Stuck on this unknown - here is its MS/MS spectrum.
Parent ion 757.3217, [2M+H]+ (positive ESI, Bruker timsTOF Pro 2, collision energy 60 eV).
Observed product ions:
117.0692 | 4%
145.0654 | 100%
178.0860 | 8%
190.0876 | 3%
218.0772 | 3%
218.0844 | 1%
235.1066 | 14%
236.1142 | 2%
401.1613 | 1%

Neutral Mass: 378.1580
Formula: C22H22N2O4
Rdbe: 13
Groups: amide, lactam, benzene ring, furan
Smiles: CC(NC(=O)COc1cccc(N2CCCC2=O)c1)c1cc2ccccc2o1
Name: N-[1-(1-benzofuran-2-yl)ethyl]-2-[3-(2-oxopyrrolidin-1-yl)phenoxy]acetamide
